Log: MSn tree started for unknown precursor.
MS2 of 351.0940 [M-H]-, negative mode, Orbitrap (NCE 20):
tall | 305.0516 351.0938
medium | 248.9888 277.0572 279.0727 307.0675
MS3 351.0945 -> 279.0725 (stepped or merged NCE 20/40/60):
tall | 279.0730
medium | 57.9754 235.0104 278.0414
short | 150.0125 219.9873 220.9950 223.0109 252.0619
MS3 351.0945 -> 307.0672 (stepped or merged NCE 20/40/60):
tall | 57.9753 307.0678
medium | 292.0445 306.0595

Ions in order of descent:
C15H19N4O2S2- -(C2H4O)-> C13H15N4OS2-
Elemental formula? C15H20N4O2S2. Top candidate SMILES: CCCCN1CNc2c(C(=O)OCC)sc3nc(SC)nc1c23.
